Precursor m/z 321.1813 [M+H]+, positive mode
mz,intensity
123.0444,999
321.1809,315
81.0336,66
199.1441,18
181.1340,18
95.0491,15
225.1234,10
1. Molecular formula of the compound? C17H24N2O4
2. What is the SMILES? C1(C2OCCC2C(N)=O)CCN(C(=O)c2cc(C)oc2C)CC1
3. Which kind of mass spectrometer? Bruker timsTOF Pro 2
4. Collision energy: 20/40/60 eV combined
5. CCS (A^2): 173.7
